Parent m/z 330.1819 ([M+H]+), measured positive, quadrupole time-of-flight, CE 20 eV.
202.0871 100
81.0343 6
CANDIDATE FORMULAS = C11H23N9OS (0.0 ppm), C18H23N3O3 (+2.1 ppm), C13H29FNO5P (-6.4 ppm); 35 CHNOPSFCl formulas within 10 ppm
FORMULA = C18H23N3O3
FRAGMENTS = 202.0871 C12H12NO2+, 81.0343 C5H5O+
GROUPS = amide, lactam, furan
SMILES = c1(Cn2c(C)cc(C(=O)NC3CCCCNC3=O)c2C)ccco1
